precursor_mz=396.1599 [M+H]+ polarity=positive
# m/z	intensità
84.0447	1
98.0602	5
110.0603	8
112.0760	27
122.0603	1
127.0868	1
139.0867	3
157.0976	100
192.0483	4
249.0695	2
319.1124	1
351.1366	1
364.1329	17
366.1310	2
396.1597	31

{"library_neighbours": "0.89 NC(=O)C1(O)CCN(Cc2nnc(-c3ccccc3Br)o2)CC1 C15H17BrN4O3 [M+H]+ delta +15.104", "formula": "C18H25N3O5S", "precursor_ion": "C18H26N3O5S+", "fragments": "364.1329 C17H22N3O4S+; 157.0976 C7H13N2O2+; 112.0760 C6H10NO+", "smiles": "COC(=O)c1c(NC(=O)CN2CCC(O)(C(N)=O)CC2)sc2c1CCCC2", "name": "methyl 2-[2-(4-carbamoyl-4-hydroxypiperidin-1-yl)acetamido]-4,5,6,7-tetrahydro-1-benzothiophene-3-carboxylate", "instrument": "Bruker timsTOF Pro 2", "collision_energy": "stepped 20/40/60 eV", "ccs": "202.5"}
